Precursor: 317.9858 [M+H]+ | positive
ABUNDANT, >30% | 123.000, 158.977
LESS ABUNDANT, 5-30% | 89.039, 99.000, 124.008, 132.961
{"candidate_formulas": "C11H9Cl2N3O2S (-2.3 ppm), C8H12ClNO6S2 (-2.9 ppm), C11H8ClNO6S (+7.7 ppm), C9H10ClF2NO3S2 (+8.4 ppm), C9H5ClF5N3S (-8.7 ppm); 64 CHNOPSFCl formulas within 10 ppm", "formula": "C11H9Cl2N3O2S", "fragments": "124.008 C7H5Cl+, 123.000 C7H4Cl+, 89.039 C7H5+", "rdbe": "8", "smiles": "O=S(=O)(Cc1ccc(Cl)cc1Cl)Nc1ncccn1", "instrument": "Bruker timsTOF Pro 2", "collision_energy": "60 eV", "ccs": "158.3"}
